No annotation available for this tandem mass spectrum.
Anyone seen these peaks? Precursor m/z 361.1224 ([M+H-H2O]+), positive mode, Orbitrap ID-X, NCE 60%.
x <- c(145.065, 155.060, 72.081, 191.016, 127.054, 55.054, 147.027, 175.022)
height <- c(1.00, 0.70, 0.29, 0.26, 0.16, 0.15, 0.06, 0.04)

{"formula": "C18H22N2O5S", "smiles": "CC(C)(CNC(=O)CCNS(=O)(=O)c1ccc2ccccc2c1)C(=O)O"}
